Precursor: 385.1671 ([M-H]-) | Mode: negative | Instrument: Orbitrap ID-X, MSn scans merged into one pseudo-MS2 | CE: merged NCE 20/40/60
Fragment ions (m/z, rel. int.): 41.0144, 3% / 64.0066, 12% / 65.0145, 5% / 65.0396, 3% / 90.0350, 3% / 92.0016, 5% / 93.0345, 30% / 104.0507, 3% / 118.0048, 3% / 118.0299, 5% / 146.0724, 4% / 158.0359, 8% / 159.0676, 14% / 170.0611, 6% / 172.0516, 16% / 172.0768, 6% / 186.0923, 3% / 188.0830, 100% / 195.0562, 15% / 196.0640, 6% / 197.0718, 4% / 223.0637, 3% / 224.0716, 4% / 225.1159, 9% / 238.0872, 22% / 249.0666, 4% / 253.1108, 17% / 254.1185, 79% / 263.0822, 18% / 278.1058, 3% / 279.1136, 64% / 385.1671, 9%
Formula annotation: C23H22N4O2. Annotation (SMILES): CC1(C)CC(=O)C2=C(C1)Nc1nc(-c3ccccc3)nn1C2c1cccc(O)c1.
